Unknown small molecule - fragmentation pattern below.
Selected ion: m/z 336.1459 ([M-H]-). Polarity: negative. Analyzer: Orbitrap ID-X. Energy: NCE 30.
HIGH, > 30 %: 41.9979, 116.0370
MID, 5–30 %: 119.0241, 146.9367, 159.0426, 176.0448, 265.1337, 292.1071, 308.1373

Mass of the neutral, [M-H]- basis: 336.1459 + 1.0073 = 337.1532 Da
Formula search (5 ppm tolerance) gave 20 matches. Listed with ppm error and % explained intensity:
C13H19F4N5O +1.8 ppm, 96%
C18H19N5O2 -2.1 ppm, 96%
C9H21FN9O2P -2.4 ppm, 89%
C10H21ClFN9O -2.9 ppm, 91%
C11H24F4N3O2P -3.1 ppm, 91%
Tied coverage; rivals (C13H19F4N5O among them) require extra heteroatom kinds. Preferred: C18H19N5O2, -2.1 ppm, RDBE 12.
Fragment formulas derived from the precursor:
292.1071 C17H14N3O2-, loss of CH4N2
41.9979 CNO-, loss of C17H18N4O; cyanate
Assigned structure CC(C)(C)c1ccc(Oc2nnnn2-c2ccc(C(N)=O)cc2)cc1; molecular formula C18H19N5O2.
